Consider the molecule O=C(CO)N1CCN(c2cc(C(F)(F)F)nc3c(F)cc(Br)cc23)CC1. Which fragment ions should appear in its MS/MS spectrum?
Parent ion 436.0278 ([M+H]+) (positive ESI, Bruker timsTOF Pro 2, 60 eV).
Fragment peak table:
- large: 70.0647 [C4H8N+], 128.0705 [C6H10NO2+], 236.0533, 306.9601, 308.9588, 314.9749, 320.9641 [C11H6BrF4N2+], 334.9797 [C12H8BrF4N2+]
- medium: 217.0567, 255.0541 [C12H7F4N2+], 256.0623 [C12H8F4N2+], 288.9557 [C10H5BrF3N2+], 293.9524 [C10H5BrF4N+], 294.9647, 310.9608, 336.9694
Ion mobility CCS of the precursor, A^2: 185.8
